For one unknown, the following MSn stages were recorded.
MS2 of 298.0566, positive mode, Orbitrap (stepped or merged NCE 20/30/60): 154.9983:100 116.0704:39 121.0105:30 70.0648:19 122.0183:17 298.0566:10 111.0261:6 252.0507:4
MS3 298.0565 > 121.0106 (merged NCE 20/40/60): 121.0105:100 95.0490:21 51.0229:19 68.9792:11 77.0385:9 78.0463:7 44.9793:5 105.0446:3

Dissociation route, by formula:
C13H16NO3S2+ -(C6H11NO3S)-> C7H5S+
Adduct: [M+H]+
Formula: C13H15NO3S2
Smiles: O=C(O)C1CCCN1C(=O)C1SCCc2sccc21
